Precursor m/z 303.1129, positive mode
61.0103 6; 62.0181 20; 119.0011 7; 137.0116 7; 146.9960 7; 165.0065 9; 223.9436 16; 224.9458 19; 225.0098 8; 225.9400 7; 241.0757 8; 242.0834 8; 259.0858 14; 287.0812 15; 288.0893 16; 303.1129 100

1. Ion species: [M+H]+
2. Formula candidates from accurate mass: C19H14N2O2 (+0.3 ppm), C11H16ClFN6O (-0.6 ppm), C12H24Cl2O4 (+1.5 ppm), C14H15ClN6 (+3.1 ppm), C8H17ClF2N6O2 (-4.4 ppm); 26 CHNOPSFCl formulas within 5 ppm
3. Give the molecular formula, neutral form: C19H14N2O2
4. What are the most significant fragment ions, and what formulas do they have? 288.0893 C18H12N2O2+; 287.0812 C18H11N2O2+; 259.0858 C17H11N2O+
5. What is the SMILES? COc1nc2c(c(-c3ccco3)c1C#N)CCc1ccccc1-2
6. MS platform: Orbitrap ID-X, MSn scans merged into one pseudo-MS2
7. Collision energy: NCE 20/30/40/60 merged
